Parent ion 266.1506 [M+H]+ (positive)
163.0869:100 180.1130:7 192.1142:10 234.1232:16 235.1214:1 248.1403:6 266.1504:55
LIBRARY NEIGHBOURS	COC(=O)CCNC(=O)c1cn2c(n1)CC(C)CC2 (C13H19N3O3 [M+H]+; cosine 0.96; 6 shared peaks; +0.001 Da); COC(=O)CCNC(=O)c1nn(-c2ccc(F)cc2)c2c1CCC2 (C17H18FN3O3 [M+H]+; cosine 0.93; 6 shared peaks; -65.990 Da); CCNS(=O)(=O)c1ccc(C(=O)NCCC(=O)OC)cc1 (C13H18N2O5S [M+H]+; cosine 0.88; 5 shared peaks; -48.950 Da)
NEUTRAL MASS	265.1426
CANDIDATE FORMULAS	C13H19N3O3 (+2.6 ppm), C11H24NO4P (-3.7 ppm), C7H20N7O2P (+6.5 ppm), C13H22ClF2N (+9.2 ppm); 10 CHNOPSFCl formulas within 10 ppm
FORMULA	C13H19N3O3
SMILES	COC(=O)CCNC(=O)c1cn2c(n1)CCC(C)C2
NAME	methyl 3-({6-methyl-5H,6H,7H,8H-imidazo[1,2-a]pyridin-2-yl}formamido)propanoate
INSTRUMENT	Bruker timsTOF Pro 2
COLLISION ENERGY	20 eV
CCS	165.4
